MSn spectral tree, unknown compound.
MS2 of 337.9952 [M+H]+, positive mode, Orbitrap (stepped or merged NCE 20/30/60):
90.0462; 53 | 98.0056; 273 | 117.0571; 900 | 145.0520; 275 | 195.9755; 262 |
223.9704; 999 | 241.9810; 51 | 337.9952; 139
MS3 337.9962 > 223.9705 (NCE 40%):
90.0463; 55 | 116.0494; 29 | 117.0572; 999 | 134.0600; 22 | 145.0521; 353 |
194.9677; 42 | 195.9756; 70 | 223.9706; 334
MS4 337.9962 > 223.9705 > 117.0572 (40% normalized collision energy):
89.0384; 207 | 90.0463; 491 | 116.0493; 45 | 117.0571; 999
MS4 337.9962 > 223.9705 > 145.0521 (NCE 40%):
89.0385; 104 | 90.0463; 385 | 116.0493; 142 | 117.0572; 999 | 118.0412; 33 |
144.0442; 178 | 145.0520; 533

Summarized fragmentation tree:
C13H13BrN3OS+ -(C4H6N2S)-> C9H7BrNO+ -(CBrO)-> C8H7N+
C13H13BrN3OS+ -(C4H6N2S)-> C9H7BrNO+ -(Br)-> C9H7NO+
FORMULA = C13H12BrN3OS
SMILES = O=C(NCc1nccs1)c1cc(Br)cnc1C1CC1
